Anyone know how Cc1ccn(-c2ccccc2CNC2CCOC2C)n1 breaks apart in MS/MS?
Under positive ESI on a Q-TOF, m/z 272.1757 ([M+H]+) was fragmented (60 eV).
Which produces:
77.0394: 100% (C6H5+); 103.0549: 87% (C8H7+); 115.0549: 39% (C9H7+); 127.0548: 69% (C10H7+); 129.0574: 63% (C9H7N+); 130.0653: 79% (C9H8N+); 143.0735: 55% (C10H9N+); 144.0812: 61% (C10H10N+); 155.0622: 34% (C10H7N2+); 156.0685: 53% (C10H8N2+)
Ion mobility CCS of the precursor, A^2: 161.7
